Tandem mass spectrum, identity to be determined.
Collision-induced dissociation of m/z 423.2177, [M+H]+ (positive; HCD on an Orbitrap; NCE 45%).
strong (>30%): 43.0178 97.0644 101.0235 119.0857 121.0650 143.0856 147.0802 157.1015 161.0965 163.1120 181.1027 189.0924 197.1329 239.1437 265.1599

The [M+H]+ assignment implies a neutral mass of 423.2177 - 1.0073 = 422.2104 Da.
Formula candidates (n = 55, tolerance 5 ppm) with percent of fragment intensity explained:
C23H31FO6 -0.1 ppm, 100%
C17H32FN4O5P +2.3 ppm, 100%
C24H32F2O2S +3.1 ppm, 96%
C13H31N10O2PS +3.4 ppm, 96%
Candidate C23H31FO6 preferred (-0.1 ppm, RDBE 8); candidates such as C17H32FN4O5P achieve the same coverage only with more heteroatom kinds.
Reading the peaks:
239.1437 C14H20FO2+, loss of C9H12O4
181.1027 C11H14FO+, loss of C12H18O5
161.0965 C11H13O+, loss of C12H19FO5
121.0650 C8H9O+, loss of C15H23FO5
43.0178 C2H3O+, loss of C21H29FO5
Structural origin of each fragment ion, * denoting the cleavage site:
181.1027 *C1CCC2=CC(=O)CCC2(C)C1(*)F
121.0650 *CC1=CC(=O)CCC1(*)C
Class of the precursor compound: Lipids and lipid-like molecules > Steroids and steroid derivatives > Pregnane steroids
Assigned: Fludrocortisone acetate / C23H31FO6 / CC(=O)OCC(=O)C1(O)CCC2C3CCC4=CC(=O)CCC4(C)C3(F)C(O)CC21C
Stereo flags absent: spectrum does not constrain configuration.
